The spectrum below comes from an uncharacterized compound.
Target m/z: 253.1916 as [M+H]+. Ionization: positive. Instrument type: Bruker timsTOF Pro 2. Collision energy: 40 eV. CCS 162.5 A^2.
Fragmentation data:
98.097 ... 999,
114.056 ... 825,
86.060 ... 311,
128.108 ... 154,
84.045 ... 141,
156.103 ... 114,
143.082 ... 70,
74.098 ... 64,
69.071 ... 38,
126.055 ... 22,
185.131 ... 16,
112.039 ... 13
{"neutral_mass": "252.1838", "precursor_ion": "C14H25N2O2+", "fragments": "128.108 C7H14NO+; 114.056 C5H8NO2+; 98.097 C6H12N+; 86.060 C4H8NO+; 84.045 C4H6NO+", "formula": "C14H24N2O2", "smiles": "CC(C)N(C)C(=O)C1CC(=O)N(C2CCCC2)C1", "name": "1-cyclopentyl-N-methyl-5-oxo-N-(propan-2-yl)pyrrolidine-3-carboxamide"}
